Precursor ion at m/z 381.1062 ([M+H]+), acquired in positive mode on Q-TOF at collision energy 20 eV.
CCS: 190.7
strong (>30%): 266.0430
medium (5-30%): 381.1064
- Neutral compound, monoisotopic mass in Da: 380.0984
- State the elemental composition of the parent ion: C18H16F3N2O4+
- Major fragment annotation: 266.0430 C13H7F3NO2+
- Identify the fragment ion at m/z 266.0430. C13H7F3NO2+
- From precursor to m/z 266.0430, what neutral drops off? C5H9NO2
- Write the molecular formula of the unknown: C18H15F3N2O4
- Total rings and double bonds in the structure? 11
- Annotated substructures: carboxylic acid, amide, benzene ring, pyridine, pyrrolidine, trifluoromethyl
- SMILES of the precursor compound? O=C(O)C1CCCN1C(=O)c1ccc(Oc2ccc(C(F)(F)F)cn2)cc1
- Which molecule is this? 1-(4-{[5-(trifluoromethyl)pyridin-2-yl]oxy}benzoyl)pyrrolidine-2-carboxylic acid
